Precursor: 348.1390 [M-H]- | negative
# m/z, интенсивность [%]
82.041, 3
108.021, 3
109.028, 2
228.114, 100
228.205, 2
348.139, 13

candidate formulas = C17H23N3O3S (+0.8 ppm), C10H23N9OS2 (-1.2 ppm), C19H24ClNO3 (+5.2 ppm), C14H27N3O3S2 (-8.9 ppm); 60 CHNOPSFCl formulas within 10 ppm
formula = C17H23N3O3S
smiles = CCS(=O)(=O)CCn1cc(NC(=O)CCc2ccc(C)cc2)cn1
instrument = Bruker timsTOF Pro 2
collision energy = stepped 20/40/60 eV
ccs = 190.0
